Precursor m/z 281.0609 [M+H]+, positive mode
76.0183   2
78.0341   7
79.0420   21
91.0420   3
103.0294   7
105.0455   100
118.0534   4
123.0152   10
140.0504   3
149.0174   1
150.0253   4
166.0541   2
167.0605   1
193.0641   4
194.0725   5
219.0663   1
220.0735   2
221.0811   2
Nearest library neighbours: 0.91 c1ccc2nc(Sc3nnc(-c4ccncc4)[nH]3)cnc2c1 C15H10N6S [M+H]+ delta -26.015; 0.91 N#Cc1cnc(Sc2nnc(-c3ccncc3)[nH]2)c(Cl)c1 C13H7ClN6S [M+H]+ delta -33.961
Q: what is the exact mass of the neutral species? 280.0531
Formula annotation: C13H8N6S
Give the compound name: 6-{[5-(pyridin-4-yl)-4H-1,2,4-triazol-3-yl]sulfanyl}pyridine-3-carbonitrile
Structure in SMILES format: N#Cc1ccc(Sc2nnc(-c3ccncc3)[nH]2)nc1
Which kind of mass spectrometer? Bruker timsTOF Pro 2
Which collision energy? 60 eV
Collision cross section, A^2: 169.1
